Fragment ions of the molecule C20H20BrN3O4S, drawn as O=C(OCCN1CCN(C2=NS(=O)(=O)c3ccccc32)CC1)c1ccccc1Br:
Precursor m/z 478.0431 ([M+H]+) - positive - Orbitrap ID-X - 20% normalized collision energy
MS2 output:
BEGIN PEAKS
182.9440 | 14
226.9703 | 5
278.0957 | 100
478.0429 | 10
END PEAKS
